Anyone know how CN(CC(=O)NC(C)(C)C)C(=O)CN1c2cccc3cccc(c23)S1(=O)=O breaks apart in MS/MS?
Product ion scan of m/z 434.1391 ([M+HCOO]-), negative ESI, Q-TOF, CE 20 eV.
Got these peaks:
142.066 | 210
182.099 | 29
197.111 | 29
221.083 | 29
324.172 | 1000 C19H22N3O2-
325.170 | 244
388.136 | 488 C19H22N3O4S-
